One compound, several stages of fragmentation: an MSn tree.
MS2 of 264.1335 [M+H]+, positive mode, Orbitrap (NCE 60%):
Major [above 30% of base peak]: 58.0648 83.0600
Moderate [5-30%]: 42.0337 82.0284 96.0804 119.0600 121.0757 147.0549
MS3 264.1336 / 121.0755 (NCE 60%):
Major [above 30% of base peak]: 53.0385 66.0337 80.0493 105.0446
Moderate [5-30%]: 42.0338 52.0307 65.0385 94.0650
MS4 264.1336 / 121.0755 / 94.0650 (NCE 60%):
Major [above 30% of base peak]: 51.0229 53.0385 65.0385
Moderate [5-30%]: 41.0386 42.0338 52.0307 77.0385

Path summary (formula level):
C13H18N3O3+, minus C6H9NO3 gives C7H9N2+, minus CHN gives C6H8N+
Which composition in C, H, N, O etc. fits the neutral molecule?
C13H17N3O3
Assigned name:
1-cyclopropyl-2-(1-methyl-1H-pyrazol-5-yl)-6-oxopiperidine-3-carboxylic acid
SMILES:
Cn1nccc1C1C(C(=O)O)CCC(=O)N1C1CC1
